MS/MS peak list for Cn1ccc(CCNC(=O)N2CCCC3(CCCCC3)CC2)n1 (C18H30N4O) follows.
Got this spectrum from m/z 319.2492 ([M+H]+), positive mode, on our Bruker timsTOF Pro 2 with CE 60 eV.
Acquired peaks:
# 30-100%
109.077 [C6H9N2+]
# 5-30%
168.176 [C11H22N+]; 109.102 [C8H13+]; 95.086 [C7H11+]; 83.063; 82.067 [C5H8N+]; 81.071 [C6H9+]; 79.055 [C6H7+]
